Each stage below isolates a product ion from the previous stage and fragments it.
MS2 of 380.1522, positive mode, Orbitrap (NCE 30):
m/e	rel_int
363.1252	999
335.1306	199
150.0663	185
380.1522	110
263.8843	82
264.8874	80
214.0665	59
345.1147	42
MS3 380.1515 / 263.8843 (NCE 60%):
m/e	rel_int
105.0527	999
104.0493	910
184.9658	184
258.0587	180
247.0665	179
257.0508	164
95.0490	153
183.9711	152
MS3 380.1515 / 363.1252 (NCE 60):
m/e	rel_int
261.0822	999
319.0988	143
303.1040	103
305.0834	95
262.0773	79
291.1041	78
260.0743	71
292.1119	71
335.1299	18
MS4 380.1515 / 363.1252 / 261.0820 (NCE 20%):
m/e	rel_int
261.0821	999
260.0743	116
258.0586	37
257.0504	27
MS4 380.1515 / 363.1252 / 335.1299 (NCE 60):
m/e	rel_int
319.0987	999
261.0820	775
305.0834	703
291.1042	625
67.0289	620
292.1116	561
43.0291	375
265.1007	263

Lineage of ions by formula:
C20H19FN5O2+, minus H3N gives C20H16FN4O2+, minus CO gives C19H16FN4O+
adduct: [M+H]+
formula: C20H18FN5O2
class: Pyridines and derivatives / Phenylpyridines
smiles: COc1cccc(-c2cc(F)ccc2C2Cc3nc(N)nc(C)c3C(=O)N2)n1
name: NVP-HSP990
